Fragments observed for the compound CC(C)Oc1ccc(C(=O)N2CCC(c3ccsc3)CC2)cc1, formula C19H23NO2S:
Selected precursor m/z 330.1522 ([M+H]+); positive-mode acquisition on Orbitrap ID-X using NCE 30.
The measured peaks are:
163.075 100 C10H11O2+
121.028 92 C7H5O2+
330.152 48 C19H24NO2S+
168.084 15 C9H14NS+
288.105 9 C16H18NO2S+
194.063 3 C10H12NOS+
